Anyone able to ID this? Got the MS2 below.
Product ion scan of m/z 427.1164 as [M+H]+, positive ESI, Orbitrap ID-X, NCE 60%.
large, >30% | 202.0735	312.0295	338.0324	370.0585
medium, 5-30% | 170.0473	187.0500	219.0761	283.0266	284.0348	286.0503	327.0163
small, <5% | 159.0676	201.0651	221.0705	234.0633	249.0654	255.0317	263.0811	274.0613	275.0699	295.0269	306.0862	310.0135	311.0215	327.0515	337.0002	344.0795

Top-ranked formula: C21H19ClN4O4. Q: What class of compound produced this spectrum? Quinoline carboxamides. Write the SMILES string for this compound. N(C(=O)NC1CC1)c1ccc(Oc2ccnc3cc(OC)c(C(N)=O)cc23)cc1Cl. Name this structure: Lenvatinib.
